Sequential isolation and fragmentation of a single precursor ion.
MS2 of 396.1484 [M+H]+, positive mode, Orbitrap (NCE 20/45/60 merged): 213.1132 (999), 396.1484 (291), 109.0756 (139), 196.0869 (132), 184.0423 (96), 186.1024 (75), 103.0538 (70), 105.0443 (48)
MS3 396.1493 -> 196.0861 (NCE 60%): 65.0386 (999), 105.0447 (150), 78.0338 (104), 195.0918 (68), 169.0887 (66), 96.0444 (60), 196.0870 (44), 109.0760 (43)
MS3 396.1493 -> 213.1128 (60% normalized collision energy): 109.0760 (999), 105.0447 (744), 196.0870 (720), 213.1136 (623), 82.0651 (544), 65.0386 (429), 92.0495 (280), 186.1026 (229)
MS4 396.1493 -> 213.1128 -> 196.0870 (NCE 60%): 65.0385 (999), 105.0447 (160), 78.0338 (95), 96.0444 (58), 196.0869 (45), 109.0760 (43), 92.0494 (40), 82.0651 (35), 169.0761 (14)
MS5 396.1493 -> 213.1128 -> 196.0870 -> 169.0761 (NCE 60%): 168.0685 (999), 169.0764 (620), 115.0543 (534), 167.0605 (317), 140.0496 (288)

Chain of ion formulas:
C20H22N5O2S+ -(C8H9NO2S)-> C12H13N4+ -(H3N)-> C12H10N3+ -(CHN)-> C11H9N2+
Assigned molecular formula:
C20H21N5O2S
SMILES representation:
n1cccc(-c2nc3c(c(NC(C)c4cccc(S(N)(=O)=O)c4)n2)CCC3)c1
